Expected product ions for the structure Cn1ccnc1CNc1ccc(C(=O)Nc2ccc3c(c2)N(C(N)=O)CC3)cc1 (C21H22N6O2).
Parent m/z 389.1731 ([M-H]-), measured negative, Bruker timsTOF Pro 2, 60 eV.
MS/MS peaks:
strong (>30%): 157.041 [C9H5N2O-] 250.098 [C15H12N3O-]
medium (5-30%): 91.041 [C6H5N-] 92.051 [C6H6N-] 131.061 [C8H7N2-] 159.056 [C9H7N2O-] 224.095
weak (<5%): 81.045 [C4H5N2-] 104.049 [C7H6N-] 133.078 [C8H9N2-]
